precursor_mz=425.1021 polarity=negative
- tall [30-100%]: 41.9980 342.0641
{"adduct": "[M-H]-", "candidate_formulas": "C21H19ClN4O4 (-0.2 ppm), C16H16F2N6O6 (-1.3 ppm), C20H11FN10O (-1.8 ppm), C14H24ClFN6O2S2 (+4.5 ppm); 135 CHNOPSFCl formulas within 5 ppm", "formula": "C21H19ClN4O4", "fragments": "342.0641 C17H13ClN3O3-, 41.9980 CNO-", "diagnostic_ions": "41.9980 = cyanate", "class": "Organoheterocyclic compounds > Quinolines and derivatives > Quinoline carboxamides", "name": "Lenvatinib", "smiles": "COc1cc2nccc(Oc3ccc(NC(=O)NC4CC4)c(Cl)c3)c2cc1C(N)=O", "instrument": "Orbitrap ID-X", "collision_energy": "20% (normalized)"}
